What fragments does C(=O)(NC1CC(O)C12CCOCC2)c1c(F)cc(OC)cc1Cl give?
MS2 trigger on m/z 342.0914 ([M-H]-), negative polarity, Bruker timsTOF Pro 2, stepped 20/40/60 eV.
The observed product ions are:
89.0029: 0.06
159.0015: 1.00
182.0812: 0.08
184.0280: 0.04
222.0912: 0.06
342.0949: 0.23
